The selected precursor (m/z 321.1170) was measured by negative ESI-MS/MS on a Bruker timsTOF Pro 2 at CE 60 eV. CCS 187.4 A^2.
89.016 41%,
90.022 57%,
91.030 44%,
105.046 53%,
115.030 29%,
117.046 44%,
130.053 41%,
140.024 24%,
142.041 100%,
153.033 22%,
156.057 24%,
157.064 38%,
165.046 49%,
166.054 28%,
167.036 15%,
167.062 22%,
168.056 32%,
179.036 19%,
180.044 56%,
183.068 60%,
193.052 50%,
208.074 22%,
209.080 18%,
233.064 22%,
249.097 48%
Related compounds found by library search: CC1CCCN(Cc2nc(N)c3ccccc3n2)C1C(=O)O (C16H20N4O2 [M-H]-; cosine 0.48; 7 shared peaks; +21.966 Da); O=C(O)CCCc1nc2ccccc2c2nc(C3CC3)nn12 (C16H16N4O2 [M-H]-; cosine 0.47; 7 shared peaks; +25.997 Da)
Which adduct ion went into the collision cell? [M-H]-
Monoisotopic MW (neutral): 322.1241
What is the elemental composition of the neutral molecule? C15H16F2N4O2
Which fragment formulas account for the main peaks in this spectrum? 249.097 C12H11F2N4-, 183.068 C10H7N4-, 130.053 C8H6N2-, 117.046 C7H5N2-, 115.030 C7H3N2-, 105.046 C6H5N2-, 91.030 C5H3N2-, 90.022 C5H2N2-
Please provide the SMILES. CC(C)c1nc(C=Cc2cn(C)nc2C(F)F)ncc1C(=O)O
